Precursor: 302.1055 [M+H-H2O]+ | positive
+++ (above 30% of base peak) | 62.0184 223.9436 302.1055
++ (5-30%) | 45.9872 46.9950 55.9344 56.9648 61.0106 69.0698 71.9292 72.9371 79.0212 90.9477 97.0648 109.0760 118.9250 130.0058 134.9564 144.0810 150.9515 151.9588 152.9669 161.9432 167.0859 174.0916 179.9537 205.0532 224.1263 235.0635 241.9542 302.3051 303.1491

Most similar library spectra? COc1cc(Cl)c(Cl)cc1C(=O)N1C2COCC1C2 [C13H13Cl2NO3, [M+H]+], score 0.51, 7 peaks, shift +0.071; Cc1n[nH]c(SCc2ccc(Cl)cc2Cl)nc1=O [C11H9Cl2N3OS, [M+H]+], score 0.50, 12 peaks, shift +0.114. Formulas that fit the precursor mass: C16H18ClN3O2 (+0.1 ppm), C12H19FN3O4P (-2.9 ppm), C11H18ClF4N3O (+4.2 ppm); 25 CHNOPSFCl formulas within 5 ppm. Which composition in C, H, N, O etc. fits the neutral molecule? C16H18ClN3O2. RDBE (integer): 9. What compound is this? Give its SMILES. O=C(CC1(n2cccc2)CCOCC1)Nc1ccc(Cl)cn1. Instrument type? Orbitrap ID-X. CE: NCE 20/45/60 merged.
